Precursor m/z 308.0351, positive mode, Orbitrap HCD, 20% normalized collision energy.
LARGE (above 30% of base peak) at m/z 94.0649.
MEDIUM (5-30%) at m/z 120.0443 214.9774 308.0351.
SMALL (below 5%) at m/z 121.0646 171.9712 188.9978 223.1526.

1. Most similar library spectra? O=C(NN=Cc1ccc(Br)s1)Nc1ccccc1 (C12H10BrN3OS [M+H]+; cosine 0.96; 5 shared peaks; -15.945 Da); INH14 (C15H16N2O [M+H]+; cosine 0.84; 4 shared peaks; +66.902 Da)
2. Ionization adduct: [M+H]+
3. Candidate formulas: C14H11Cl2N3O (-0.3 ppm), C11H14ClNO5S (-1.0 ppm), C12H15ClFNOS2 (+3.5 ppm); 38 CHNOPSFCl formulas within 5 ppm
4. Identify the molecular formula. C14H11Cl2N3O
5. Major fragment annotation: 214.9774 C8H5Cl2N2O+; 120.0443 C7H6NO+; 94.0649 C6H8N+
6. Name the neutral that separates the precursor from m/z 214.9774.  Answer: C6H7N
7. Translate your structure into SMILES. N(C(=O)NN=Cc1cccc(Cl)c1Cl)c1ccccc1
